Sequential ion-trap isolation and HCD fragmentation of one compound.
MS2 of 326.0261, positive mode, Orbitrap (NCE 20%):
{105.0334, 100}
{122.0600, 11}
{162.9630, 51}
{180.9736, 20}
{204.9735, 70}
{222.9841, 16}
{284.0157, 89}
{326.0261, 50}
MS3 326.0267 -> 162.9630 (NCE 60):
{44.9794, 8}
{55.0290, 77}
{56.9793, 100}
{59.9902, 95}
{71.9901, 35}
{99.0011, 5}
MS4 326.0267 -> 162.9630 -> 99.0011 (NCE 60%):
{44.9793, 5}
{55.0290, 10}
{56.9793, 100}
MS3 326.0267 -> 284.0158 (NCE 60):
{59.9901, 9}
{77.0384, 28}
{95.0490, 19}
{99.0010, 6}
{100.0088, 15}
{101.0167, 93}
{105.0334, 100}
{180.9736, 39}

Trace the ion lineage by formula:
C12H12N3O4S2+ -(C9H9NO2)-> C3H3N2O2S2+ -(O2S)-> C3H3N2S+
C12H12N3O4S2+ -(C2H2O)-> C10H10N3O3S2+
Which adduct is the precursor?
[M+H]+
What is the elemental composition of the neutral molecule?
C12H11N3O4S2
Give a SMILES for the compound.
CC(=O)Nc1ncc(S(=O)(=O)NC(=O)c2ccccc2)s1
